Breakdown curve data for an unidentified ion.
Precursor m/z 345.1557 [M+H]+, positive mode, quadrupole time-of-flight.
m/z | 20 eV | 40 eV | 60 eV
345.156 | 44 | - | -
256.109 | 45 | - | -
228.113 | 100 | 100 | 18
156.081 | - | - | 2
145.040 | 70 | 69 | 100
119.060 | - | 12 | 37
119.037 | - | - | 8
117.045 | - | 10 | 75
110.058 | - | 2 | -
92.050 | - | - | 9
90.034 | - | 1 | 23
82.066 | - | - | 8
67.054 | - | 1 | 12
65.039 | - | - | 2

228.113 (C13H14N3O+) rules the low-energy spectrum, and 145.040 (C8H5N2O+) rules the high-energy one.
{"fragments": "256.109 C14H14N3O2+; 228.113 C13H14N3O+; 145.040 C8H5N2O+; 119.060 C7H7N2+; 117.045 C7H5N2+; 90.034 C6H4N+; 67.054 C5H7+", "formula": "C17H20N4O4", "smiles": "COC(=O)CNC(=O)C1(NC(=O)c2ccc3[nH]ncc3c2)CCCC1", "name": "methyl 2-{[1-(1H-indazole-5-amido)cyclopentyl]formamido}acetate"}
